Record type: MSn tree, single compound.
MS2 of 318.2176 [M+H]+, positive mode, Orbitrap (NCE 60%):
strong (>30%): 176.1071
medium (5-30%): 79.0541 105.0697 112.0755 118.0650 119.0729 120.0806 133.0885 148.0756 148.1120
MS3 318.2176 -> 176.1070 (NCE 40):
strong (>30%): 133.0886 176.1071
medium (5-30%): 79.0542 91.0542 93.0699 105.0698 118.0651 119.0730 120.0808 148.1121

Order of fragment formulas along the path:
C18H28N3O2+ -(C7H14N2O)-> C11H14NO+
Give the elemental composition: C18H27N3O2. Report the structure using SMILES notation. C(=O)(c1ccc(N(CC)CC)cc1)N1CCN2CCOCC2C1. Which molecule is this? N,N-diethyl-4-{octahydropyrazino[2,1-c][1,4]oxazine-8-carbonyl}aniline.
